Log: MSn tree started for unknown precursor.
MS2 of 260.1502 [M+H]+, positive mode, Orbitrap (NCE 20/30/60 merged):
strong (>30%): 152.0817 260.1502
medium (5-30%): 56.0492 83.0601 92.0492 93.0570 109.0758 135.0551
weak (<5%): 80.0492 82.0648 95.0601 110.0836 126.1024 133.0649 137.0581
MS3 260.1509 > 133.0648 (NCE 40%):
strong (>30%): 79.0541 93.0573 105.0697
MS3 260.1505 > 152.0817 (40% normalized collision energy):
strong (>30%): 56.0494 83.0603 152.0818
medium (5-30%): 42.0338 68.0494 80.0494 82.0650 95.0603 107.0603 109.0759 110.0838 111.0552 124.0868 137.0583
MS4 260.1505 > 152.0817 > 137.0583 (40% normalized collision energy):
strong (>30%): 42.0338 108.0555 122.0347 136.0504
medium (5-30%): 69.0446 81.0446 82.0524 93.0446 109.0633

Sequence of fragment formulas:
C13H18N5O+ -(C6H8N2)-> C7H10N3O+ -(CH3)-> C6H7N3O+
Question: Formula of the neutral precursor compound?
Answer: C13H17N5O
Question: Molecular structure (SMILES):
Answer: Cc1nn(C)c(C)c1NC(=O)NCc1cccnc1
Question: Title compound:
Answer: 1-[(pyridin-3-yl)methyl]-3-(1,3,5-trimethyl-1H-pyrazol-4-yl)urea
